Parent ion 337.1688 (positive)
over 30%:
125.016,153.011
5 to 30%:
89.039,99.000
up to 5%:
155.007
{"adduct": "[M+H]+", "neutral_mass": "336.1605", "formula": "C18H25ClN2O2", "precursor_ion": "C18H26ClN2O2+", "rdbe": "7", "smiles": "Cc1ccc(C(=O)N2CCCC(CC(C)(C)C(N)=O)C2)c(Cl)c1", "instrument": "Bruker timsTOF Pro 2", "collision_energy": "60 eV", "ccs": "175.2"}
